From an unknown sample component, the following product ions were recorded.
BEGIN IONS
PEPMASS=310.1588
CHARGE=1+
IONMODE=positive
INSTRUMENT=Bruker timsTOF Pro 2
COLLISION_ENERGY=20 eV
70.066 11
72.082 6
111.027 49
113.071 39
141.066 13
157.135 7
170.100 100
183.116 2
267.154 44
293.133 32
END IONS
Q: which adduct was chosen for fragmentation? [M+H]+
Suggest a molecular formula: C15H23N3O2S
Can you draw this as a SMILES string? CCCN(CCc1cccs1)C(=O)C1CCCN1C(N)=O
